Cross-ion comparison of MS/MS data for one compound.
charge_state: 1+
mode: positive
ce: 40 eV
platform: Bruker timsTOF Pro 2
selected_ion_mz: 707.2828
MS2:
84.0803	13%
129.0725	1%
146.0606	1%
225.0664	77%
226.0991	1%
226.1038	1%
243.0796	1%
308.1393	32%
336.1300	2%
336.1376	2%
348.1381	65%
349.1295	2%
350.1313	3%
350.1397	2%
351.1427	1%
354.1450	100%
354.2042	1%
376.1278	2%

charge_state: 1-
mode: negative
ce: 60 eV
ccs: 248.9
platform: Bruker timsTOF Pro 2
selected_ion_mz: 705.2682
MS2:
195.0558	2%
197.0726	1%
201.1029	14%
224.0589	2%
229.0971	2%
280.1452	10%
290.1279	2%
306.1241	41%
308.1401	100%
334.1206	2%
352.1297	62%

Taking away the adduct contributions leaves 353.1378 from 707.2828 as [2M+H]+; 353.1377 from 705.2682 as [2M-H]-.
1. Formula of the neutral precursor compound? C19H19N3O4
2. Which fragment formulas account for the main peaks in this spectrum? from the [2M-H]- precursor, 352.1297 C19H18N3O4-; 308.1401 C18H18N3O2-; 306.1241 C18H16N3O2-; 280.1452 C17H18N3O-; 201.1029 C12H13N2O-
3. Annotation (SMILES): c1ncccc1C(=O)Nc1cccc(C(=O)N2CCCCC2C(=O)O)c1
